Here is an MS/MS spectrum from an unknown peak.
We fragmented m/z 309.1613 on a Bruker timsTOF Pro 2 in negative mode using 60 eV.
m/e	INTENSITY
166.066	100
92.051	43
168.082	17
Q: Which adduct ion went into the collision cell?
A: [M-H]-
Q: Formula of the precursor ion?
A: C19H21N2O2-
Q: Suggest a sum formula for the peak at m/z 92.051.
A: C6H6N-
Q: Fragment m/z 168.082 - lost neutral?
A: C7H11NO2
Q: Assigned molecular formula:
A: C19H22N2O2
Q: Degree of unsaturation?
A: 10
Q: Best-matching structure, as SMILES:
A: O=C(NCC1CCCOC1)c1ccccc1Nc1ccccc1
